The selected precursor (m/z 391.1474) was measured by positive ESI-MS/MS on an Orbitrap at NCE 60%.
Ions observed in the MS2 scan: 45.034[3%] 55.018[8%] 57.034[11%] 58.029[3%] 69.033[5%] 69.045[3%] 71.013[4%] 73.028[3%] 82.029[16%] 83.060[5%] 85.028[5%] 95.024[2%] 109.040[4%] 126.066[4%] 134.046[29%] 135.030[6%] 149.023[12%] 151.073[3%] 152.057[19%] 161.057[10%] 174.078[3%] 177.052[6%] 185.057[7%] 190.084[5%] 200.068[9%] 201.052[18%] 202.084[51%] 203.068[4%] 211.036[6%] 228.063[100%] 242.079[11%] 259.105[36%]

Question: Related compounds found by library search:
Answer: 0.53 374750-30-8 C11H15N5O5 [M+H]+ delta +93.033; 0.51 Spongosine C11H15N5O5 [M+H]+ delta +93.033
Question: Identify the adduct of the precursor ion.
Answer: [M+H]+
Question: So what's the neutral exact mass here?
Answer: 390.1400
Question: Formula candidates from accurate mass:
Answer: C15H18N8O5 (+0.3 ppm), C13H20F2N8O2S (+0.8 ppm), C17H27ClF4OS (-1.5 ppm), C10H27ClN8O2S2 (+3.7 ppm), C15H26F3O6P (-4.6 ppm); 70 CHNOPSFCl formulas within 5 ppm
Question: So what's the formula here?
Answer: C15H18N8O5
Question: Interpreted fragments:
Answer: 259.105 C10H11N8O+; 242.079 C10H8N7O+; 228.063 C9H6N7O+; 202.084 C8H8N7+; 200.068 C8H6N7+; 134.046 C5H4N5+; 57.034 C3H5O+; 55.018 C3H3O+
Question: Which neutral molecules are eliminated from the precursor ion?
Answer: C5H8O4 (an anhydropentose) to 259.105
Question: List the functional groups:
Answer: amide; alcohol; imidazole; pyrazole; pyrimidine
Question: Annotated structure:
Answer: CNC(=O)c1cnn(-c2nc(N)c3ncn(C4OC(CO)C(O)C4O)c3n2)c1
Question: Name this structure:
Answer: Regadenoson
